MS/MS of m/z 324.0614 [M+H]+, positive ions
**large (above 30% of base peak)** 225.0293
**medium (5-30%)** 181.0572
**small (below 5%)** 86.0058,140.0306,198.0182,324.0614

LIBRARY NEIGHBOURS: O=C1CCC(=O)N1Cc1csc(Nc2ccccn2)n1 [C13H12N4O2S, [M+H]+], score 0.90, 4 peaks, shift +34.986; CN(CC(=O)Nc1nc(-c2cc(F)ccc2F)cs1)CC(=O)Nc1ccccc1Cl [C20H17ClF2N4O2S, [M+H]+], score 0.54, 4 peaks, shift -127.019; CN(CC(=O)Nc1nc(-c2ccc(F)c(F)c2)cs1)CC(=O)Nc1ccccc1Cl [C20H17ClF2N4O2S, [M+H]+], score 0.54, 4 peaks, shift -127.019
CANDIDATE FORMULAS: C14H11F2N3O2S (+0.4 ppm), C15H15FNO2PS (-1.2 ppm), C12H13F3NO4P (+2.1 ppm), C11H12F3N3O3S (-3.2 ppm); 38 CHNOPSFCl formulas within 5 ppm
FORMULA: C14H11F2N3O2S
FRAGMENTS: 225.0293 C10H7F2N2S+, 86.0058 C3H4NS+
SMILES: O=C1CCC(=O)N1Cc1csc(Nc2c(F)cccc2F)n1
INSTRUMENT: Orbitrap ID-X
COLLISION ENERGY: 45% (normalized)
